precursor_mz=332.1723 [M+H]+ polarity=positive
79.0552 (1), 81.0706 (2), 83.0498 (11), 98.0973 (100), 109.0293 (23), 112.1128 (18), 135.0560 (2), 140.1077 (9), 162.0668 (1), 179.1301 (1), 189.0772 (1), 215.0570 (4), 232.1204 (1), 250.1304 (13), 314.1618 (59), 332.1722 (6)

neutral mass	331.1644
candidate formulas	C16H21N5O3 (+1.8 ppm), C15H26ClN3O3 (-3.8 ppm), C8H26ClN9OS (-5.8 ppm), C16H24ClF2N3 (+7.1 ppm), C16H26FNO3S (+9.9 ppm); 36 CHNOPSFCl formulas within 10 ppm
formula	C16H21N5O3
groups	amide; furan
smiles	Cc1ccc(C(=O)Nc2ncn(CC(=O)N3CCCCCC3)n2)o1
name	N-{1-[2-(azepan-1-yl)-2-oxoethyl]-1H-1,2,4-triazol-3-yl}-5-methylfuran-2-carboxamide
instrument	Bruker timsTOF Pro 2
collision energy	40 eV
ccs	185.3
